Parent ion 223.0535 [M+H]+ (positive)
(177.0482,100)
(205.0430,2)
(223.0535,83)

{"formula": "C10H10N2O2S", "smiles": "O=C(O)CN(C)c1nc2ccccc2s1", "instrument": "Orbitrap ID-X", "collision_energy": "NCE 20%"}
